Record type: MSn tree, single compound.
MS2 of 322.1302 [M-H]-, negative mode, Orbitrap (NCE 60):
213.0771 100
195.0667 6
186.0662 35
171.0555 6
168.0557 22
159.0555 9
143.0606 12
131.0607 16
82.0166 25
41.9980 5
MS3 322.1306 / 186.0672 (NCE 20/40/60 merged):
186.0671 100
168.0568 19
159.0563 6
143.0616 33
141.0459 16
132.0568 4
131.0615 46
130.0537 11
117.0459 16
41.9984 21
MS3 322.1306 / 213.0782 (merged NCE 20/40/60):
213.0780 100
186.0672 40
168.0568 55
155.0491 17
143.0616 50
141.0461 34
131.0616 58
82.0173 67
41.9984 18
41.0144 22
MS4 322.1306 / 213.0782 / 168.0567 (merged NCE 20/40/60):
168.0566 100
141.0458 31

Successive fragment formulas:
C17H16N5O2-, minus C7H8N2O gives C10H8N3O-
C17H16N5O2-, minus C6H7NO gives C11H9N4O-, minus CH3NO gives C10H6N3-
Identify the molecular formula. C17H17N5O2
SMILES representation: Cc1noc(C)c1CN1CC(O)=C(c2nc3ccccc3[nH]2)C1=N
